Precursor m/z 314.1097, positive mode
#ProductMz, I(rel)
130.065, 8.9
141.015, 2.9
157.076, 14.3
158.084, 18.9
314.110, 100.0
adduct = [M+H]+
candidate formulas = C11H15N5O6 (+0.6 ppm), C17H13F2N3O (-0.8 ppm), C14H20ClN3OS (+2.8 ppm), C13H20N3O2PS (+3.3 ppm), C12H13F6N3 (+3.4 ppm); 25 CHNOPSFCl formulas within 5 ppm
formula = C17H13F2N3O
precursor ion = C17H14F2N3O+
smiles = O=C(NCc1ccc(-n2ccnc2)cc1)c1ccc(F)c(F)c1
name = 3,4-DIFLUORO-N-{[4-(1H-IMIDAZOL-1-YL)PHENYL]METHYL}BENZAMIDE
instrument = Orbitrap ID-X
collision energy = stepped or merged NCE 20/60
